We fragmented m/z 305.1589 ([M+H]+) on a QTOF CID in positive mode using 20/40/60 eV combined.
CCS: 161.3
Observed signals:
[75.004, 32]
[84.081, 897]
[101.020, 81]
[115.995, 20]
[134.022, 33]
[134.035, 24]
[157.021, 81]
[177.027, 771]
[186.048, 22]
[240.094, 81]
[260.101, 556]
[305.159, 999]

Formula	C13H19F3N4O
Smiles	CN(C)C1CCCN(C(=O)c2c(C(F)(F)F)n[nH]c2C)C1
Name	N,N-dimethyl-1-[5-methyl-3-(trifluoromethyl)-1H-pyrazole-4-carbonyl]piperidin-3-amine
